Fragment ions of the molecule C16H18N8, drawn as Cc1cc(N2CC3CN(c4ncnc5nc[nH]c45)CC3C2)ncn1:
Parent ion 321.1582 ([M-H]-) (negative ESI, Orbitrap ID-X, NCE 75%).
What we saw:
-----
92.025 (100) C4H2N3-
108.056 (47) C5H6N3-
117.020 (33) C5HN4-
119.036 (42) C5H3N4-
133.039 (89) C5H3N5-
133.051 (31) C6H5N4-
134.046 (66) C5H4N5-
146.046 (41) C6H4N5-
148.087 (36) C8H10N3-
160.062 (82) C7H6N5-
172.062 (45) C8H6N5-
198.077 (68) C10H8N5-
-----
